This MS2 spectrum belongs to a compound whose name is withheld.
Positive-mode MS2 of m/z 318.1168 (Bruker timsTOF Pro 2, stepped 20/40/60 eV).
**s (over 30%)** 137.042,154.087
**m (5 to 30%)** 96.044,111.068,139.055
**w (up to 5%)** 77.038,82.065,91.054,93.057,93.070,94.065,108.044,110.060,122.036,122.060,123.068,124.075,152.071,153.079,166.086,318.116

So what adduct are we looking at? [M+H]+. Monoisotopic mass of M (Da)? 317.1086. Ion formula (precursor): C17H20NO3S+. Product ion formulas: 154.087 C8H12NO2+; 137.042 C8H9S+; 124.075 C7H10NO+; 111.068 C6H9NO+; 91.054 C7H7+. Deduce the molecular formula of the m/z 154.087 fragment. C8H12NO2+. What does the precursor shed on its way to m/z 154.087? C9H8OS. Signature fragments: 77.038 = phenyl. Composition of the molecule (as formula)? C17H19NO3S. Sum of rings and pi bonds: 9. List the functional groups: amide, methoxy, thioether, benzene ring. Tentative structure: COc1cc(NC(=O)CSc2ccc(C)cc2)cc(OC)c1.
